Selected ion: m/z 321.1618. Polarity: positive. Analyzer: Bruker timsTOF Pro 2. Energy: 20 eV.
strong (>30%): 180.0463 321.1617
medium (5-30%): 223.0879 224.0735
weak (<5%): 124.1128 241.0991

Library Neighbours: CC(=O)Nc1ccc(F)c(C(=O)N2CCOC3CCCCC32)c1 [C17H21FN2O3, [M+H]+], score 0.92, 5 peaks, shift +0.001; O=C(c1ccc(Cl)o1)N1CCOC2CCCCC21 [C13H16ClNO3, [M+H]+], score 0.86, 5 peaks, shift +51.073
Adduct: [M+H]+
Candidate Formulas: C17H21FN2O3 (+2.8 ppm), C25H20 (-6.2 ppm), C10H18F2N8O2 (+7.6 ppm); 36 CHNOPSFCl formulas within 10 ppm
Formula: C17H21FN2O3
Fragments: 224.0735 C11H11FNO3+; 223.0879 C11H12FN2O2+; 180.0463 C9H7FNO2+; 124.1128 C8H14N+
Name: N-[2-fluoro-5-(octahydro-2H-1,4-benzoxazine-4-carbonyl)phenyl]acetamide
Smiles: CC(=O)Nc1cc(C(=O)N2CCOC3CCCCC32)ccc1F
